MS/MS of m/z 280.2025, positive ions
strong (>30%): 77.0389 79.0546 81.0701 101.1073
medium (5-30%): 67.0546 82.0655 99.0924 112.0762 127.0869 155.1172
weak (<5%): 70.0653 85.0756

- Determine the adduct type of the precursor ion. [M+H]+
- Which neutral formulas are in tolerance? C8H25N9S (-0.5 ppm), C15H25N3O2 (+2.0 ppm), C12H26FN3O3 (-2.1 ppm), C13H30NO3P (-4.0 ppm); 7 CHNOPSFCl formulas within 10 ppm
- So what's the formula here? C15H25N3O2
- Note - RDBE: 5
- SMILES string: CN1CCN(C(=O)CCNC(=O)C2CC2C2CC2)CC1
- Instrument: Bruker timsTOF Pro 2
- Which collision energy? 60 eV
- CCS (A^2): 165.2
